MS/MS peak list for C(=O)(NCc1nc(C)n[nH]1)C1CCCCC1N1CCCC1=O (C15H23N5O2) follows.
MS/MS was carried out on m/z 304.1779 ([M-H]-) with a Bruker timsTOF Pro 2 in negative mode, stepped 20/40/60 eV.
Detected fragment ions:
84.045 443 C4H6NO-
111.068 192 C4H7N4-
124.077 225 C7H10NO-
209.129 114 C11H17N2O2-
219.125 999 C11H15N4O-
304.178 476 C15H22N5O2-
CCS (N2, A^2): 173.5
